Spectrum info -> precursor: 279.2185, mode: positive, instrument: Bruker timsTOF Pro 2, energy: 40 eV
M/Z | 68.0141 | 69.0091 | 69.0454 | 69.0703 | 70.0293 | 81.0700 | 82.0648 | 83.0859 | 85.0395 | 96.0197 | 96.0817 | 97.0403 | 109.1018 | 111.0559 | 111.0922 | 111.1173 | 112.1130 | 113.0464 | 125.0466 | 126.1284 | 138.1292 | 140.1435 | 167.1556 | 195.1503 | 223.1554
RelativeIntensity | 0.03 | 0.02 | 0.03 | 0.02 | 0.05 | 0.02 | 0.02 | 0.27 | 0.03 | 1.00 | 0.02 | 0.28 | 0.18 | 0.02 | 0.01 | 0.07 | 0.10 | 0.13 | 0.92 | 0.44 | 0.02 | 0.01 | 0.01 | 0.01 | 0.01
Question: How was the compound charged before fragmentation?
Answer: [M+H]+
Question: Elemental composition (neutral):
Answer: C15H26N4O
Question: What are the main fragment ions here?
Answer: 126.1284 C8H16N+, 125.0466 C4H5N4O+, 96.0197 C3H2N3O+
Question: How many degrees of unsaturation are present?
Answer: 5
Question: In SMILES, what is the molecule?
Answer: CC(C)(C)n1cc(C(=O)NCC2C(C)(C)C2(C)C)nn1
